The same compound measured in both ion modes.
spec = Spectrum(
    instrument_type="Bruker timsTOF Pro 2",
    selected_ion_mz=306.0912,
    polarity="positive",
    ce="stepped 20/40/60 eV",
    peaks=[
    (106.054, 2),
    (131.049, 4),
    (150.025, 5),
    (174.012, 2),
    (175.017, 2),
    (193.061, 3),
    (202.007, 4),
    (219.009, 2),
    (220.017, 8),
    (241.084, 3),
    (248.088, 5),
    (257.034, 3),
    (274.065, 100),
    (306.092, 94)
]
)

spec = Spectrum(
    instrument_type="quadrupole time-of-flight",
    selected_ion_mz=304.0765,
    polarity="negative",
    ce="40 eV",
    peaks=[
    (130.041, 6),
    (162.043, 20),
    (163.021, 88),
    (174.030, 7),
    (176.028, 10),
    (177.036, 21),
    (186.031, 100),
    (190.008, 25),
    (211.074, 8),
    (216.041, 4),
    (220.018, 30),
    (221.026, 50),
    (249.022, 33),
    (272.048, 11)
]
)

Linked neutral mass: 305.0839 from 306.0912 as [M+H]+; 305.0838 from 304.0765 as [M-H]-
- Write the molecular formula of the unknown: C14H15N3O3S
- Can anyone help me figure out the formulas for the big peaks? from the [M+H]+ precursor, 274.065 C13H12N3O2S+; 248.088 C12H14N3OS+; 220.017 C9H6N3O2S+; 202.007 C9H4N3OS+
- Identify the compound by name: methyl 7-methyl-2-[(2-methylprop-2-en-1-yl)sulfanyl]-4-oxo-3H,4H-pyrido[2,3-d]pyrimidine-5-carboxylate
- Structure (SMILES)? C=C(C)CSc1nc2nc(C)cc(C(=O)OC)c2c(=O)[nH]1
